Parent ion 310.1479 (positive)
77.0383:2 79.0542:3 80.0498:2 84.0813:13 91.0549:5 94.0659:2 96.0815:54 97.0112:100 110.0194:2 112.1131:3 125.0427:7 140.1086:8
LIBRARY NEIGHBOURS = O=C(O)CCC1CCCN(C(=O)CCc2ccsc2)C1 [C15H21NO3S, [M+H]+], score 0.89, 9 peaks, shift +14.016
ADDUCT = [M+H]+
FORMULA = C16H23NO3S
DIAGNOSTIC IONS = 84.0813 = tetrahydropyridinium (piperidine type)
RDBE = 6
SMILES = CC(Cc1cccs1)C(=O)N1CCCC(CCC(=O)O)C1
NAME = 3-{1-[2-methyl-3-(thiophen-2-yl)propanoyl]piperidin-3-yl}propanoic acid
INSTRUMENT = Bruker timsTOF Pro 2
COLLISION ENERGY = 60 eV
CCS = 167.0
